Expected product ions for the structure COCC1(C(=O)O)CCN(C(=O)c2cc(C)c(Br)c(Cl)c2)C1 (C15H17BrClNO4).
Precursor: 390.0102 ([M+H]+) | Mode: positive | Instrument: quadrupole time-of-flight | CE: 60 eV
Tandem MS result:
strong (>30%): 89.0390 124.0088 202.9269 232.9191
medium (5-30%): 230.9218
CCS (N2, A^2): 179.6
